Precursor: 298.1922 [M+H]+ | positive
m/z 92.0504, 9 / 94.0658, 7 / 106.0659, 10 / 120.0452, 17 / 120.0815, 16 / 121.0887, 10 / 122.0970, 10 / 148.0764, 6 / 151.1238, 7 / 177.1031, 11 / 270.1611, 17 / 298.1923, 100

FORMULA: C18H23N3O
FRAGMENTS: 270.1611 C16H20N3O+; 177.1031 C10H13N2O+; 120.0815 C8H10N+; 120.0452 C7H6NO+; 106.0659 C7H8N+
NEUTRAL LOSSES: C2H4 (ethylene) to 270.1611
SMILES: C1CCC1c1[nH]ccc1C(=O)NCC(C)(C)c1cccnc1
NAME: 2-cyclobutyl-N-[2-methyl-2-(pyridin-3-yl)propyl]-1H-pyrrole-3-carboxamide
INSTRUMENT: Bruker timsTOF Pro 2
COLLISION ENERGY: stepped 20/40/60 eV
CCS: 175.1
